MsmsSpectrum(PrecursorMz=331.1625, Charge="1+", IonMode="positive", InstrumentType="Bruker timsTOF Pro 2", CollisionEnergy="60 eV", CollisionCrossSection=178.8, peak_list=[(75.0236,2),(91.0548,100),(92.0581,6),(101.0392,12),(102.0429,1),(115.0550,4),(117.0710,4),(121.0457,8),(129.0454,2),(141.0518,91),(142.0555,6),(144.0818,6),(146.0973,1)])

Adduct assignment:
[M+H]+
Elemental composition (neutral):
C19H20F2N2O
Structure, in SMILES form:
NC(=O)C1(c2ccccc2)CCN(Cc2ccc(C(F)F)cc2)C1
